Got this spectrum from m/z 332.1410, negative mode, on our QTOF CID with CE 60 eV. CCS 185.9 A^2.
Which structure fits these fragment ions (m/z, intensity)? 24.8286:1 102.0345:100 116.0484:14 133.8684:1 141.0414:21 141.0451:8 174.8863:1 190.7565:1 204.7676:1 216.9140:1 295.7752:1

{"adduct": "[M-H]-", "neutral_mass": "333.1477", "formula": "C20H19N3O2", "smiles": "N#Cc1ccc(C(=O)NCC(=O)N2CCCC2c2ccccc2)cc1"}
